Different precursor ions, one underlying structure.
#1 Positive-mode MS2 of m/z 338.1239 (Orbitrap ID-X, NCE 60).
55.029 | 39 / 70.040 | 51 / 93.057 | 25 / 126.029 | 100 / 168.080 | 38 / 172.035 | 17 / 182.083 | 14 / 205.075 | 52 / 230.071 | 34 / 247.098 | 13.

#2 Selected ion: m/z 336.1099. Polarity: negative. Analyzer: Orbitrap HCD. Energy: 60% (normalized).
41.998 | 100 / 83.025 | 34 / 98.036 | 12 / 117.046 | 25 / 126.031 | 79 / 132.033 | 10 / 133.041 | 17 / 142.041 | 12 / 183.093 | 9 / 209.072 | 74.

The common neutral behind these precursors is 337.1166 from 338.1239 as [M+H]+; 337.1172 from 336.1099 as [M-H]-.
1. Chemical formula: C17H15N5O3
2. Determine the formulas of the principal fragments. from the [M-H]- precursor, 209.072 C13H9N2O-; 126.031 C4H4N3O2-; 117.046 C7H5N2-; 83.025 C3H3N2O-; 41.998 CNO-
3. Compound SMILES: Nc1c(C(=O)Nc2ccccc2Nc2ccccc2)[nH]c(=O)[nH]c1=O
4. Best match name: 5-amino-2,6-dioxo-N-[2-(phenylamino)phenyl]-1,2,3,6-tetrahydropyrimidine-4-carboxamide
